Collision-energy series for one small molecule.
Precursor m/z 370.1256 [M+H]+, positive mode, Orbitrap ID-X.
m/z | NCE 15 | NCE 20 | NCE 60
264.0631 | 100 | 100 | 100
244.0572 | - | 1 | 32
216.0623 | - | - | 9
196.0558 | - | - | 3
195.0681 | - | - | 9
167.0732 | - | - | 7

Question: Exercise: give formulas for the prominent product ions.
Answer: 264.0631 C14H9F3NO+, 244.0572 C14H8F2NO+
Question: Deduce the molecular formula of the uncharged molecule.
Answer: C18H18F3NO4
Question: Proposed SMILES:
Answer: O=C(OCCOCCO)c1ccccc1Nc1cccc(C(F)(F)F)c1
Question: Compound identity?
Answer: Etofenamate
